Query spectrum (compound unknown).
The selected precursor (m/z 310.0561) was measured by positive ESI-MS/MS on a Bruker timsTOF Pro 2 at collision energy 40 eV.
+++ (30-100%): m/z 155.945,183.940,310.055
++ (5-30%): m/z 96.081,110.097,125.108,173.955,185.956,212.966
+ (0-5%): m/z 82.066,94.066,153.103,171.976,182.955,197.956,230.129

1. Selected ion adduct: [M+H]+
2. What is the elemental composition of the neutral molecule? C13H16BrN3O
3. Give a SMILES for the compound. CN1CC2CN(C(=O)c3ncccc3Br)CC2C1
